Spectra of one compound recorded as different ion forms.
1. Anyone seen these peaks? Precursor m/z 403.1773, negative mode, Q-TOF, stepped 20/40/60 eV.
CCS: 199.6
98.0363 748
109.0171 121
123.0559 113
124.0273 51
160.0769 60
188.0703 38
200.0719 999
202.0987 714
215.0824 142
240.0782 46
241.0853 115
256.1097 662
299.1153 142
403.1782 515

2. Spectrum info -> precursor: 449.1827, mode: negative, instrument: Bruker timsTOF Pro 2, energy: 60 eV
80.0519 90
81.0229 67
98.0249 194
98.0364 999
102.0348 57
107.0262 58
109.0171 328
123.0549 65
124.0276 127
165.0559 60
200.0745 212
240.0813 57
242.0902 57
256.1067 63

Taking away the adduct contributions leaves 404.1846 from 403.1773 as [M-H]-, 404.1845 from 449.1827 as [M+HCOO]-.
{"formula": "C23H24N4O3", "fragments": "from the [M+HCOO]- precursor, 124.0276 C5H4N2O2-, 107.0262 C5H3N2O-, 102.0348 C7H4N-, 98.0364 C3H4N3O-, 80.0519 C5H6N-", "smiles": "C1C(c2nc(CC(=O)NCCc3ccccc3)no2)CC(=O)N1Cc1ccccc1"}
